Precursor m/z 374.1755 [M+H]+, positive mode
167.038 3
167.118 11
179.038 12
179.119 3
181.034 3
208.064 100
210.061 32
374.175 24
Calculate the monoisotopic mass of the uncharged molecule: 373.1669. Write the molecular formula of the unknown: C19H24ClN5O. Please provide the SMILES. CCn1nccc1C1OCCC1CNCc1nc2cc(Cl)ccc2n1C. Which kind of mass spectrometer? Bruker timsTOF Pro 2. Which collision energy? 20 eV. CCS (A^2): 186.7.
